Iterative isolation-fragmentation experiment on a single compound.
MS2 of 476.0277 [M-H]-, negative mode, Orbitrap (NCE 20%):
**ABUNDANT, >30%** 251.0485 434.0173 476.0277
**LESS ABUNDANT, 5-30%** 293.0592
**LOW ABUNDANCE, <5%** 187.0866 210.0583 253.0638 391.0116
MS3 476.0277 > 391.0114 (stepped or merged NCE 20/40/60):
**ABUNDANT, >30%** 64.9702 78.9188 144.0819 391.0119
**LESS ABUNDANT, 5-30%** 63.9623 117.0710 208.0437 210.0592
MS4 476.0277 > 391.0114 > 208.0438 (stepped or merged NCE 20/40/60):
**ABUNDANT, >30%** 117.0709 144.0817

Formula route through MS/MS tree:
C20H19BrN3O4S- -(C3H3NO2)-> C17H16BrN2O2S- -(C7H6BrN)-> C10H10NO2S-
Provide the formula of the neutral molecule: C20H20BrN3O4S. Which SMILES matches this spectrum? CC(=O)Nc1onc(C)c1-c1ccc(C)c(S(=O)(=O)NCc2ccc(Br)cc2)c1. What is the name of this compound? N-[4-(3-{[(4-BROMOPHENYL)METHYL]SULFAMOYL}-4-METHYLPHENYL)-3-METHYL-1,2-OXAZOL-5-YL]ACETAMIDE.
